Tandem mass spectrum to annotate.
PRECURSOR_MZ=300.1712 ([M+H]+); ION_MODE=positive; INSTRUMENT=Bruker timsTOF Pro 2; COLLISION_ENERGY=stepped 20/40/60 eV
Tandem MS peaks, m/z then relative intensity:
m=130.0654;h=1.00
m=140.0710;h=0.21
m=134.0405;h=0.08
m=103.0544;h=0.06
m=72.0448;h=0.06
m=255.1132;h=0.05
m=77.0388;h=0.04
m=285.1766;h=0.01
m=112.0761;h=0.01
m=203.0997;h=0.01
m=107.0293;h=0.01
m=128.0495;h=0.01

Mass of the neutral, [M+H]+ basis: 300.1712 - 1.0073 = 299.1639 Da
Exam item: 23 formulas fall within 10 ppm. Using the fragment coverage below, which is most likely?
C17H21N3O2 +1.8 ppm, 93%
C10H18FN9O +7.0 ppm, 81%
C15H20F3N3 +10.0 ppm, 76%
C17H21N3O2 accounts for the largest share of fragment intensity and is selected (+1.8 ppm, RDBE 9).
Fragment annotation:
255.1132 C15H15N2O2+, loss of dimethylamine or ethylamine (C2H7N)
140.0710 C7H10NO2+, loss of C10H12N2
130.0654 C9H8N+, loss of C8H14N2O2
77.0388 C6H5+, loss of C11H17N3O2; phenyl
72.0448 C3H6NO+, loss of C14H16N2O
All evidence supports C17H21N3O2 with the connectivity CN(C)C(=O)C1CC1C(=O)N(C)Cc1cccc2[nH]ccc12.
